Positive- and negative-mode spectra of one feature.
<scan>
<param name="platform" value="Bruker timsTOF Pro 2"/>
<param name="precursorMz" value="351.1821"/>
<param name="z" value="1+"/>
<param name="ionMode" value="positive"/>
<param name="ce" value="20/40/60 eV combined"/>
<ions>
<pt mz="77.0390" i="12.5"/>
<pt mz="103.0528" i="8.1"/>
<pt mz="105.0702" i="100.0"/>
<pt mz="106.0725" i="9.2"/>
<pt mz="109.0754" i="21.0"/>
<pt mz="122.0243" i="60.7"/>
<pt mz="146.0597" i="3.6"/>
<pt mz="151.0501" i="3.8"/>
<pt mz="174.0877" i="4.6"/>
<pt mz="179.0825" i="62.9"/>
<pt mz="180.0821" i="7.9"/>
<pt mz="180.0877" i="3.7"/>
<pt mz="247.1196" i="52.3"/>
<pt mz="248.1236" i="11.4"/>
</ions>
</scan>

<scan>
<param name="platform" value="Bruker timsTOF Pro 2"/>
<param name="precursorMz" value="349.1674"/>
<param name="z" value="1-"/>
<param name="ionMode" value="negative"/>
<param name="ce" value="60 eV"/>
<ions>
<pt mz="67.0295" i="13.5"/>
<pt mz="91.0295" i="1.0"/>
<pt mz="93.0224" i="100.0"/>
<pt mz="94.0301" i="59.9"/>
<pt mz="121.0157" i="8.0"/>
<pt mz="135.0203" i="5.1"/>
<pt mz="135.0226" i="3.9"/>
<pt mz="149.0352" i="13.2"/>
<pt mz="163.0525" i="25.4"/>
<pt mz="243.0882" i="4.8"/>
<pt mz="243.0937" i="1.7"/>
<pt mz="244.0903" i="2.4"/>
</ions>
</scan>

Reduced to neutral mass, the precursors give 350.1748 from 351.1821 as [M+H]+; 350.1747 from 349.1674 as [M-H]-.
Formula: C20H22N4O2
Fragments: from the [M+H]+ precursor, 247.1196 C12H15N4O2+; 179.0825 C9H11N2O2+; 122.0243 C6H4NO2+; 109.0754 C6H9N2+; 105.0702 C8H9+
Smiles: CC(Oc1ccc(C(=O)NCCCn2cccn2)cn1)c1ccccc1
Name: 6-(1-phenylethoxy)-N-[3-(1H-pyrazol-1-yl)propyl]pyridine-3-carboxamide
